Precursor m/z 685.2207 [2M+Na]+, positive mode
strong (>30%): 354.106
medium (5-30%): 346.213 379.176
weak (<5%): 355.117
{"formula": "C16H17N3O5", "precursor_ion": "C32H34N6NaO10+", "instrument": "Bruker timsTOF Pro 2", "collision_energy": "20 eV"}
